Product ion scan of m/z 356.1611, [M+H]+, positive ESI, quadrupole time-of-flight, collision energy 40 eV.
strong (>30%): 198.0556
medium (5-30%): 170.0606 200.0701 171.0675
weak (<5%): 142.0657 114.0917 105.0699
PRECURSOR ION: C19H22N3O4+
FRAGMENTS: 200.0701 C12H10NO2+, 198.0556 C12H8NO2+, 170.0606 C11H8NO+
FORMULA: C19H21N3O4
RDBE: 11
GROUPS: amide, methoxy, benzene ring, pyridine, pyrrolidine
SMILES: COCC1(C(N)=O)CCCN1C(=O)c1ccc(Oc2ccccc2)nc1
NAME: 2-(methoxymethyl)-1-(6-phenoxypyridine-3-carbonyl)pyrrolidine-2-carboxamide
